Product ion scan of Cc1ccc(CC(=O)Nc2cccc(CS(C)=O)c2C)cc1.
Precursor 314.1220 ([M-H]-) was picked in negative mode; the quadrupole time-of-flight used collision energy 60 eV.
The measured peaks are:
[146.061, 100] [C9H8NO-];
[131.038, 69] [C8H5NO-];
[145.054, 29] [C9H7NO-];
[250.123, 4] [C17H16NO-];
[118.066, 2] [C8H8N-];
[130.041, 2] [C9H6O-]
